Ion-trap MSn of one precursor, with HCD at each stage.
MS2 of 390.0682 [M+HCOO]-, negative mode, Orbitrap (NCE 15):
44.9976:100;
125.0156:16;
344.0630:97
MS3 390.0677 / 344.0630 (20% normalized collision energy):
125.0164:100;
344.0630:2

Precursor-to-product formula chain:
C18H17ClN3O3S-, minus CH2O2 gives C17H15ClN3OS-
formula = C17H16ClN3OS
smiles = c1(CC(=O)NCc2cc(-c3cccs3)nn2C)ccccc1Cl
